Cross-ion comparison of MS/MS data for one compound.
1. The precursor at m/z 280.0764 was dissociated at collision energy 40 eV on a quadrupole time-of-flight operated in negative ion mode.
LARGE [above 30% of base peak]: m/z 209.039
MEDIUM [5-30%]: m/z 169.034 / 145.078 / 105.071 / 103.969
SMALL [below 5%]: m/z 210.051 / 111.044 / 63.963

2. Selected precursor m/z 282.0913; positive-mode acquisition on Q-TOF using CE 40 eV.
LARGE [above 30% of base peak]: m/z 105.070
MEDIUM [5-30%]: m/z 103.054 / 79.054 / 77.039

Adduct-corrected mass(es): 281.0837 from 280.0764 as [M-H]-; 281.0840 from 282.0913 as [M+H]+.
Which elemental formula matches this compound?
C12H15N3O3S
Determine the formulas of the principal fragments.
from the [M-H]- precursor, 169.034 C8H9O2S-; 105.071 C8H9-; 63.963 O2S-
Suggested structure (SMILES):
CCc1nnc(NS(=O)(=O)c2ccc(C)cc2C)o1
Putative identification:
N-(5-ethyl-1,3,4-oxadiazol-2-yl)-2,4-dimethylbenzene-1-sulfonamide
